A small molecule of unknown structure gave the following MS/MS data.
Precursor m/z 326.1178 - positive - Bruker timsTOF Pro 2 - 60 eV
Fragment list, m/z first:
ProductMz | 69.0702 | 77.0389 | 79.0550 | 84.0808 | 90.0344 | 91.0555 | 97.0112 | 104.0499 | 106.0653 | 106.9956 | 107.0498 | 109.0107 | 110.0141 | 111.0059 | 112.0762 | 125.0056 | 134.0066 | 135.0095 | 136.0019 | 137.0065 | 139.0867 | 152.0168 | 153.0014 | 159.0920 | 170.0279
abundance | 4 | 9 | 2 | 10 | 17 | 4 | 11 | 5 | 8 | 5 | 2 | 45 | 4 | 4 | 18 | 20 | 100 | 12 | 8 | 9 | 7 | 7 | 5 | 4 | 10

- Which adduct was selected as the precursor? [M+H]+
- Neutral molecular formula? C14H19N3O4S
- Structure, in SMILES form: CC1(C(=O)NCc2ccccc2S(N)(=O)=O)CCC(=O)NC1
